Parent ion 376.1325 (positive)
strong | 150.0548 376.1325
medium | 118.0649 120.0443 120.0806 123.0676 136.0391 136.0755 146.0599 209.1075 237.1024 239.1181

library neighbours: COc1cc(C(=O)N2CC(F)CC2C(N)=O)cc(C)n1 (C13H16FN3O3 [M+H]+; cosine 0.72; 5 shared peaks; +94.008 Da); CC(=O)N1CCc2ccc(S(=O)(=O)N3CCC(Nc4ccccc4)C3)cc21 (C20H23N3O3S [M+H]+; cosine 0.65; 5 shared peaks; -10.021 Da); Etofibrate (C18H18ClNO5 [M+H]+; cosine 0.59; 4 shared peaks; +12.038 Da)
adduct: [M+H]+
candidate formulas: C18H21N3O4S (-0.1 ppm), C13H22ClN7O2S (+2.1 ppm), C13H21F4N3O3S (+3.3 ppm), C15H19F6NO3 (-4.5 ppm), C23H18FNO3 (-4.9 ppm); 54 CHNOPSFCl formulas within 5 ppm
formula: C18H21N3O4S
fragments: 239.1181 C15H15N2O+; 237.1024 C15H13N2O+; 209.1075 C14H13N2+; 150.0548 C8H8NO2+; 146.0599 C9H8NO+; 136.0391 C7H6NO2+; 120.0443 C7H6NO+; 118.0649 C8H8N+
groups: amide; methoxy; sulfonamide; benzene ring; pyridine
smiles: CCNS(=O)(=O)c1ccc2c(c1)N(C(=O)Cc1ccc(OC)cn1)CC2
name: N-ethyl-1-[2-(5-methoxypyridin-2-yl)acetyl]-2,3-dihydro-1H-indole-6-sulfonamide
instrument: Orbitrap ID-X
collision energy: stepped or merged NCE 20/45/60
